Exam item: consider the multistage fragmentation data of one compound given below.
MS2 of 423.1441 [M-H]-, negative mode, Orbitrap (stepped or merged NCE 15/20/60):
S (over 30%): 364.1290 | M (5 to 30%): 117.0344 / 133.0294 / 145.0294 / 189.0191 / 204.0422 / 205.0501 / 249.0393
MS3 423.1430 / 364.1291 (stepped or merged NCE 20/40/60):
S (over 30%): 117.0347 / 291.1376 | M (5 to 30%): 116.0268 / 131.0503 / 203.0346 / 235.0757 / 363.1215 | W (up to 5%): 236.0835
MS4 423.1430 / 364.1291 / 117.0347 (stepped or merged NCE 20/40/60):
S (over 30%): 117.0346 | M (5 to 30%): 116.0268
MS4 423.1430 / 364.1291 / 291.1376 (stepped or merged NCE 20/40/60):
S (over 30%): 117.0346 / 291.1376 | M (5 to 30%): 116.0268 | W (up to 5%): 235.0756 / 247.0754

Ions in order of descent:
C24H23O7-, minus C2H3O2 gives C22H20O5-, minus C14H15O4 gives C8H5O-
C24H23O7-, minus C2H3O2 gives C22H20O5-, minus C2HO3 gives C20H19O2-
{"formula": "C24H24O7", "smiles": "COC(=O)C1(Cc2ccc(O)c(CC=C(C)C)c2)OC(=O)C(O)=C1c1ccc(O)cc1", "name": "butyrolactone i"}
